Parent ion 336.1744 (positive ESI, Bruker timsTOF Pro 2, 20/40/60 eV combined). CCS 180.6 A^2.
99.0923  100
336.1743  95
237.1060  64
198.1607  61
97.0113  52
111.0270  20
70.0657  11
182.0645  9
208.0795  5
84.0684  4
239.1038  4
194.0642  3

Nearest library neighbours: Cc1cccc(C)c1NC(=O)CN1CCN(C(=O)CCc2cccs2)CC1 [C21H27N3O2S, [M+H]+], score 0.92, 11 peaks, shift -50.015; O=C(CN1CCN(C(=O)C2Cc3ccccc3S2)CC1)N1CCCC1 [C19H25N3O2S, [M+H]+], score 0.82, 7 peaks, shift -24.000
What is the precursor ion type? [M+H]+
Which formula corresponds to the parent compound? C17H25N3O2S
Major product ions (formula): 237.1060 C12H17N2OS+; 198.1607 C10H20N3O+; 111.0270 C6H7S+; 99.0923 C5H11N2+; 97.0113 C5H5S+
Which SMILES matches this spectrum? O=C(CCc1ccsc1)N1CCN(CC(=O)N2CCCC2)CC1
